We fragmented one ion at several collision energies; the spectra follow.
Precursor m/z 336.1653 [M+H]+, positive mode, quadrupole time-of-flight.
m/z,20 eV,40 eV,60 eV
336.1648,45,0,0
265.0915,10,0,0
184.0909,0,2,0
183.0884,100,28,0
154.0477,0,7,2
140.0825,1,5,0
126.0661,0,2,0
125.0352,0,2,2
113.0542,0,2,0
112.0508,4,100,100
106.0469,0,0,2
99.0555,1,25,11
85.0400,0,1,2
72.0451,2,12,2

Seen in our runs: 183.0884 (C7H11N4O2+) tops the low-energy scan, 112.0508 (C4H6N3O+) tops the high-energy scan.
Question: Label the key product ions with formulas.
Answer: 183.0884 C7H11N4O2+; 112.0508 C4H6N3O+; 72.0451 C3H6NO+
Question: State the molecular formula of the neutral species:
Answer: C13H20F3N5O2
Question: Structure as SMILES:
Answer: Cn1cnn(CC(=O)N2CCN(CC(F)(F)F)CC2(C)C)c1=O
